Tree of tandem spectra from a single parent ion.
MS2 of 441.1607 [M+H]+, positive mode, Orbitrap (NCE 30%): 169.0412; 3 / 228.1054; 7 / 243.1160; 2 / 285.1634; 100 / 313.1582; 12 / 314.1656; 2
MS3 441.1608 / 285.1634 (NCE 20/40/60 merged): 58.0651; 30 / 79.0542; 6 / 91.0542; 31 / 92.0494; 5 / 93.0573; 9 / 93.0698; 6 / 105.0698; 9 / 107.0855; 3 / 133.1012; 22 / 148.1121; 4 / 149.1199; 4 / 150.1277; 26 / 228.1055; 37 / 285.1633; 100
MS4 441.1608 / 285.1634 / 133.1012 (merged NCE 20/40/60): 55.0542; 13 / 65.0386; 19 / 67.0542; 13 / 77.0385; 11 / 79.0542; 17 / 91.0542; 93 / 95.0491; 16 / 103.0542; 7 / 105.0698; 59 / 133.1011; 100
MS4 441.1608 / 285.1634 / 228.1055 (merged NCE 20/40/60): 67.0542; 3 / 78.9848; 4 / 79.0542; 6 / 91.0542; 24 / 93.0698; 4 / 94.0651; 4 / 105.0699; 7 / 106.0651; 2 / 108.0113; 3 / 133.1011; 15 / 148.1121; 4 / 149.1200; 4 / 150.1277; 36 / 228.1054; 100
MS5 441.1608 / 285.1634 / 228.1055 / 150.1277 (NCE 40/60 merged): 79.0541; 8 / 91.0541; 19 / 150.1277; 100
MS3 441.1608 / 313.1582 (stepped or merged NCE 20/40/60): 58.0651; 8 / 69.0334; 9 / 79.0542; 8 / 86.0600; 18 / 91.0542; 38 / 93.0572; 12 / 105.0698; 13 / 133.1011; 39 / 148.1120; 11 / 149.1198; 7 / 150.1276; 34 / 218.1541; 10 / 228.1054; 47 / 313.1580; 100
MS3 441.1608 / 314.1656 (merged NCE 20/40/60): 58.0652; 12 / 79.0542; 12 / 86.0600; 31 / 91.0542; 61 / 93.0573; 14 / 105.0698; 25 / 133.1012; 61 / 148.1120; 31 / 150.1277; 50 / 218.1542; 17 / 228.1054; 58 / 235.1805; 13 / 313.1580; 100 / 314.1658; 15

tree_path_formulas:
C21H30ClN2O4S+, minus C7H5ClO2 gives C14H25N2O2S+, minus C4H12N2O2S gives C10H13+
C21H30ClN2O4S+, minus C7H5ClO2 gives C14H25N2O2S+, minus C3H7N gives C11H18NO2S+, minus CH2O2S gives C10H16N+
C21H30ClN2O4S+, minus C6H5ClO gives C15H25N2O3S+
Formula	C21H29ClN2O4S
Smiles	CC(C)(Oc1ccc(Cl)cc1)C(=O)NC1C2CC3CC1CC(NS(C)(=O)=O)(C3)C2
